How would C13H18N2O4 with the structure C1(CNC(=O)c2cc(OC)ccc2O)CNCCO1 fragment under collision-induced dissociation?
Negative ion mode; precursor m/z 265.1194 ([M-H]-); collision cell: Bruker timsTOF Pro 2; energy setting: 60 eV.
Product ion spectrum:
```
> picco 191.0581: 32 "C10H9NO3-"
> picco 187.0527: 6 "C10H7N2O2-"
> picco 176.0348: 9 "C9H6NO3-"
> picco 162.0191: 11 "C8H4NO3-"
> picco 136.0169: 6 "C7H4O3-"
> picco 134.0255: 7 "C7H4NO2-"
> picco 132.0451: 7 "C8H6NO-"
> picco 121.0296: 50 "C7H5O2-"
> picco 108.0219: 100 "C6H4O2-"
> picco 107.0130: 23 "C6H3O2-"
> picco 93.0346: 22 "C6H5O-"
> picco 79.0179: 24 "C5H3O-"
```
